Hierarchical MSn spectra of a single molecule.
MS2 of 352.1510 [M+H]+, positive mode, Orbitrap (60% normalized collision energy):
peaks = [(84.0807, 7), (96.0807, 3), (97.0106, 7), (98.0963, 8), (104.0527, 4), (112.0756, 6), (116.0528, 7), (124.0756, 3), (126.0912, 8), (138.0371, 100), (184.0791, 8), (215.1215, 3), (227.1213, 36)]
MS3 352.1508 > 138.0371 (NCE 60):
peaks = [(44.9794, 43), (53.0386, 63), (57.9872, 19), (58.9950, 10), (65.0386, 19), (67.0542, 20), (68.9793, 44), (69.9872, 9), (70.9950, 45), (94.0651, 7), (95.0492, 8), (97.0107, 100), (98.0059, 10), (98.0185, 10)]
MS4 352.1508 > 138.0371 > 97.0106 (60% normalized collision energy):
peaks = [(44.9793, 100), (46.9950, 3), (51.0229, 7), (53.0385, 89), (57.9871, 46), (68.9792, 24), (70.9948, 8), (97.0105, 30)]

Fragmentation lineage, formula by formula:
C17H26N3OS2+ -(C10H18N2OS)-> C7H8NS+ -(C2H3N)-> C5H5S+
Q: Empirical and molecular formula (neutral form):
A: C17H25N3OS2
Q: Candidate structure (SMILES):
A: O=C(C1CCCN(Cc2nc3c(s2)CCC3)C1)N1CCSCC1
Q: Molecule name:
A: 4-[1-({4H,5H,6H-cyclopenta[d][1,3]thiazol-2-yl}methyl)piperidine-3-carbonyl]thiomorpholine
